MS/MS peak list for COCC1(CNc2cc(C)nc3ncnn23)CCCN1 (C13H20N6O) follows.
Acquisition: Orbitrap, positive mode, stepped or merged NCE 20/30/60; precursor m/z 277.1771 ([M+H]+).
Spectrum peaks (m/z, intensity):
big peaks (over 30%) at m/z 96.0806 [C6H10N+] / 128.1069 [C7H14NO+] / 150.0774 [C6H8N5+] / 277.1774 [C13H21N6O+].
mid-size peaks (5 to 30%) at m/z 44.0494 [C2H6N+] / 81.0570 [C5H7N+] / 98.0963 [C6H12N+] / 245.1512 [C12H17N6+].
